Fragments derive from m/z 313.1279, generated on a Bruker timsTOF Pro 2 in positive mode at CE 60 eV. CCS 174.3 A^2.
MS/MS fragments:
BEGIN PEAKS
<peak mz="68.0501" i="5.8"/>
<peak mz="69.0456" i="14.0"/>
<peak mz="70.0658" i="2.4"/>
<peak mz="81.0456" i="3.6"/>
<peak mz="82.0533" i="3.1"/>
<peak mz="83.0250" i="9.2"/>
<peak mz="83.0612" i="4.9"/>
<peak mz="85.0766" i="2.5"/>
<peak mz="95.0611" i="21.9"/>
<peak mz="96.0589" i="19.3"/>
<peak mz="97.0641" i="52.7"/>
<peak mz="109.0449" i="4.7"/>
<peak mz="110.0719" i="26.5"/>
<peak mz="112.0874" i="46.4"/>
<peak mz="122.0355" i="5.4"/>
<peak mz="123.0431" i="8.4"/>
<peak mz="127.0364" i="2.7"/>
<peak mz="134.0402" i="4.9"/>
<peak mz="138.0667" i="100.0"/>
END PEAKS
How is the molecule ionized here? [M+H]+
Neutral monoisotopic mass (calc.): 312.1198
Formula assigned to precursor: C14H16F3N4O+
Can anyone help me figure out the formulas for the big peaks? 138.0667 C6H8N3O+, 134.0402 C8H5FN+, 122.0355 C5H4N3O+, 112.0874 C5H10N3+, 83.0612 C4H7N2+
Q: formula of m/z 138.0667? C6H8N3O+
Going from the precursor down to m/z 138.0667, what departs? C8H8F3N
Are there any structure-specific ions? 109.0449 = fluorobenzyl
Which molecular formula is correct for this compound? C14H15F3N4O
double_bond_equivalents: 8
Key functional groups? urea, benzene ring, pyrazole, aryl fluoride
Best-matching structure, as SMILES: Cc1cc(NC(=O)NCC(F)(F)c2ccc(F)cc2)n(C)n1
